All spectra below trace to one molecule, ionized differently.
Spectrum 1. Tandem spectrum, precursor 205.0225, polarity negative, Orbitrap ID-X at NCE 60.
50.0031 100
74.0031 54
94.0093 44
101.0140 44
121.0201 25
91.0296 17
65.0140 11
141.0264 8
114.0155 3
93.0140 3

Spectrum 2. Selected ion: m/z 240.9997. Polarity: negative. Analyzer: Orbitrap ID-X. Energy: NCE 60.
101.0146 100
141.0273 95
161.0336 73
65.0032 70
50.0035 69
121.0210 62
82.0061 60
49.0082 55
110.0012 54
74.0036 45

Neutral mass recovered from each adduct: 206.0298 from 205.0225 as [M-H]-; 206.0303 from 240.9997 as [M+Cl]-.
State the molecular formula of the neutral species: C7H5F3N2O2. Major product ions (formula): from the [M+Cl]- precursor, 161.0336 C6H4F3N2-; 141.0273 C6H3F2N2-; 121.0210 C6H2FN2-; 101.0146 C6HN2-; 74.0036 C5N-. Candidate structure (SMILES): Nc1ccc(C(F)(F)F)nc1C(=O)O.
